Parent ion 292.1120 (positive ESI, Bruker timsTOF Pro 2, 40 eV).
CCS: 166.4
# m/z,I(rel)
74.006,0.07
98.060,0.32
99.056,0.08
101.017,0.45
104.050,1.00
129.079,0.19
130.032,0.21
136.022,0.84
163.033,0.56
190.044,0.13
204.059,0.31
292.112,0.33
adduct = [M+H]+
formula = C14H17N3O2S
groups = methoxy, aniline nitrogen, benzene ring, morpholine
smiles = COCC1CN(c2nc(-c3ccccc3)ns2)CCO1
